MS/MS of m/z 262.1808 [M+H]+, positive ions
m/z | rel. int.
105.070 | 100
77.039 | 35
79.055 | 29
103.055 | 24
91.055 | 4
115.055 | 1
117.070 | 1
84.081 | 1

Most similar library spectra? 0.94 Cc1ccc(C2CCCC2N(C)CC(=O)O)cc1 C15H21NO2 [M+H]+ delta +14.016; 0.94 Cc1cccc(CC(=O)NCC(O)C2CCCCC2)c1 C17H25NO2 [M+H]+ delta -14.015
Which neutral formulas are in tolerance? C9H23N7S (-0.2 ppm), C13H24FNO3 (-1.9 ppm), C16H23NO2 (+2.5 ppm), C11H24ClN5 (+5.7 ppm), C9H20FN7O (+8.4 ppm)
Give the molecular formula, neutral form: C16H23NO2
Label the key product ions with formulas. 105.070 C8H9+; 103.055 C8H7+; 91.055 C7H7+; 79.055 C6H7+; 77.039 C6H5+
Proposed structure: Cc1ccc(C(C)CN2CCCC(C(=O)O)C2)cc1
Instrument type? Bruker timsTOF Pro 2
Which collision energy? 60 eV
Collision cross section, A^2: 161.4
